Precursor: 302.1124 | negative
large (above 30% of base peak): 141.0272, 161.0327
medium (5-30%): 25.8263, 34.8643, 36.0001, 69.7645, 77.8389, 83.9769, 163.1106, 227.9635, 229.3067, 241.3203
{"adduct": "[M-H]-", "formula": "C13H16F3N3O2", "precursor_ion": "C13H15F3N3O2-", "smiles": "CC1(CNC(=O)Nc2ccc(C(F)(F)F)nc2)CCOC1", "instrument": "Bruker timsTOF Pro 2", "collision_energy": "20/40/60 eV combined", "ccs": "177.5"}
